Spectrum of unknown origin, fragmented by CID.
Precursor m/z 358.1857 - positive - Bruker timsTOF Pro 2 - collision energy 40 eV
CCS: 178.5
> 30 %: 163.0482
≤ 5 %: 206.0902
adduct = [M+H]+
formula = C16H22F3N5O
groups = tertiary amine, imidazole, pyrazole, trifluoromethyl
smiles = C(C1CCOC1c1cnn(C)c1)N(C)Cc1nccn1CC(F)(F)F
